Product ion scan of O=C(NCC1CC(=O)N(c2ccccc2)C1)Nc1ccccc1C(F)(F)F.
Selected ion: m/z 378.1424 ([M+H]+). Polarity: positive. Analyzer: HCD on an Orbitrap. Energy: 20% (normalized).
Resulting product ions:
Tall (>30%):
217.097
Medium (5-30%):
162.053; 191.118; 318.124; 378.143
Short (<5%):
142.046
